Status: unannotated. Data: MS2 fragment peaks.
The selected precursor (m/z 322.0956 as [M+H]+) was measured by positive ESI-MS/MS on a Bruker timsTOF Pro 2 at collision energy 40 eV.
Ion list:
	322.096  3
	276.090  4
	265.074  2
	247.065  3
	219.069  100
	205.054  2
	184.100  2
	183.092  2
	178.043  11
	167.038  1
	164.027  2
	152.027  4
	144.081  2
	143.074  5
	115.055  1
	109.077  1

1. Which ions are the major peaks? 276.090 C14H15ClN3O+, 247.065 C13H12ClN2O+, 219.069 C12H12ClN2+
2. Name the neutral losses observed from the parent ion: CH2O2 (formic acid (or H2O + CO)) to 276.090, C2H5NO2 (glycine) to 247.065
3. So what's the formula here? C15H16ClN3O3
4. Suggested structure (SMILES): Cc1nn(-c2ccc(Cl)cc2)c(C)c1CC(=O)NCC(=O)O
